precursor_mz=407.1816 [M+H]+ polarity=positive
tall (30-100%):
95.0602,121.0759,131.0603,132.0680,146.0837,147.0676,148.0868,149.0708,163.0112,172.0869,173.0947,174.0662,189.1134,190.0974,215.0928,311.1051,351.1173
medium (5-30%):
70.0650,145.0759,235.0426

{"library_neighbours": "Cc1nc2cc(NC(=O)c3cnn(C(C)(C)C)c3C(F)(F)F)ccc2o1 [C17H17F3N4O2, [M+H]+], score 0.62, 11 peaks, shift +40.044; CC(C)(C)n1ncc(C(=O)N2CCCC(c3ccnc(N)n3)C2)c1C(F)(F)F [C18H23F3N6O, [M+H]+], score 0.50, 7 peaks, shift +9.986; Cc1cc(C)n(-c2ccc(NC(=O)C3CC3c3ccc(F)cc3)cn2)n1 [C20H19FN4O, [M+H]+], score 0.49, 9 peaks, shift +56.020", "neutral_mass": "406.1729", "formula": "C19H21F3N6O", "smiles": "n1c(C)cc(C)n1-c1ccc(NC(=O)c2cnn(C(C)(C)C)c2C(F)(F)F)cn1", "instrument": "Orbitrap ID-X", "collision_energy": "60% (normalized)"}
